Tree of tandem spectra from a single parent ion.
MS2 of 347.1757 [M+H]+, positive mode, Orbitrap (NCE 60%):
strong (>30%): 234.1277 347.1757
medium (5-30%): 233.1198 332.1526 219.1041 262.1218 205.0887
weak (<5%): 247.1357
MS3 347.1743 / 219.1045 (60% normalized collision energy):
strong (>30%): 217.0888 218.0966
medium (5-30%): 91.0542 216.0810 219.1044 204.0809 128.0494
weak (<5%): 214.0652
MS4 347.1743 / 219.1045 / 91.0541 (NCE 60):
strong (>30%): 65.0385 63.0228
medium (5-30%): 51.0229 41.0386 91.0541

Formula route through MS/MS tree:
C22H23N2O2+, minus C6H10NO2 gives C16H13N+, minus C9H6N gives C7H7+
Formula: C22H22N2O2. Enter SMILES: CCc1ccc(-c2cc(C(=O)N3CCOCC3)c3ccccc3n2)cc1.
